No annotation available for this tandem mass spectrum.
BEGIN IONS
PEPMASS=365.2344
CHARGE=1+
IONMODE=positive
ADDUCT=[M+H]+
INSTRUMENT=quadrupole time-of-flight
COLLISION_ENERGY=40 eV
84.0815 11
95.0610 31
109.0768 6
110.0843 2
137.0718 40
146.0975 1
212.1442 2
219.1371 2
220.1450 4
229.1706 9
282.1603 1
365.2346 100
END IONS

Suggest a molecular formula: C22H28N4O
What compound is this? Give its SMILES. CCc1cccc2c(C3CCN(C(=O)CCc4cncn4C)CC3)c[nH]c12
Identify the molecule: 1-[4-(7-ethyl-1H-indol-3-yl)piperidin-1-yl]-3-(1-methyl-1H-imidazol-5-yl)propan-1-one
